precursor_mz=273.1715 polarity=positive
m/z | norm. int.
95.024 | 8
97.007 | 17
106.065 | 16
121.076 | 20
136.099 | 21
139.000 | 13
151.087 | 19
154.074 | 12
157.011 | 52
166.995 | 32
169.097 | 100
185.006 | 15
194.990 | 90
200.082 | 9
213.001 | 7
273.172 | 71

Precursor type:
[M+H]+
Possible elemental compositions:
C15H20N4O (+1.9 ppm), C12H21FN4O2 (-2.3 ppm), C15H28S2 (+3.6 ppm), C14H25ClN2O (-4.8 ppm); 6 CHNOPSFCl formulas within 5 ppm
Anyone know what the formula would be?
C15H20N4O
Functional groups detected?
amide, pyridine, pyrazole
Any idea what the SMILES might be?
CCc1cccnc1NC(=O)c1cc(C(C)C)n(C)n1
Instrument:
Orbitrap ID-X
CE:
merged NCE 20/30/60
